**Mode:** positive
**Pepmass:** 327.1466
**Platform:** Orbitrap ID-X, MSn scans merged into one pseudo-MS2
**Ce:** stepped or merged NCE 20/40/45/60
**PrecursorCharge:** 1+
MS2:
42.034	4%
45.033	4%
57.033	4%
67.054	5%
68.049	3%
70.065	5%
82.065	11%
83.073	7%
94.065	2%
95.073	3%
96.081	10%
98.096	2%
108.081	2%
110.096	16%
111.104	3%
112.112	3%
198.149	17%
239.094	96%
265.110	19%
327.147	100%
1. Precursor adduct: [M+H]+
2. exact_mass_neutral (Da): 326.1397
3. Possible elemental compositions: C16H23ClN2O3 (-1.2 ppm), C12H24FN2O5P (-4.2 ppm), C13H24ClFN2O4 (-4.7 ppm), C13H23FO8 (+5.0 ppm); 21 CHNOPSFCl formulas within 5 ppm
4. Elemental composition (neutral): C16H23ClN2O3
5. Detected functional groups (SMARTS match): tertiary amine, pyridine, piperidine, aryl chloride
6. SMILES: Clc1cnccc1OCC1CCN(CC2COCCO2)CC1
